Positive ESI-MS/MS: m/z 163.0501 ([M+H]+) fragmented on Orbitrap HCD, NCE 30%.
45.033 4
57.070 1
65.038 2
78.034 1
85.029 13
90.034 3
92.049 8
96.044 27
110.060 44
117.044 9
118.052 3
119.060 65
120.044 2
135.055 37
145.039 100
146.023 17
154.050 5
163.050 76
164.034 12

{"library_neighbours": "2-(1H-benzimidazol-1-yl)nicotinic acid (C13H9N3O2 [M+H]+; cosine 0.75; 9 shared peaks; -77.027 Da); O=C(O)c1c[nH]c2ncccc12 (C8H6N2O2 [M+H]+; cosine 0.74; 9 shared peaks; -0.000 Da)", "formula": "C8H6N2O2", "smiles": "O=C(O)c1cnn2ccccc12"}
